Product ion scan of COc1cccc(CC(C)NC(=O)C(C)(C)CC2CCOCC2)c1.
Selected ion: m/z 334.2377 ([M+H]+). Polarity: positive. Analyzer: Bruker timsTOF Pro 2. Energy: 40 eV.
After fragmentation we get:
m/z 121.0652, int 100, ion C8H9O+
m/z 81.0703, int 61, ion C6H9+
m/z 97.1016, int 43, ion C7H13+
m/z 123.1174, int 35, ion C9H15+
m/z 141.1280, int 33, ion C9H17O+
m/z 149.0967, int 24, ion C10H13O+
m/z 95.0860, int 14, ion C7H11+
m/z 69.0701, int 14, ion C5H9+
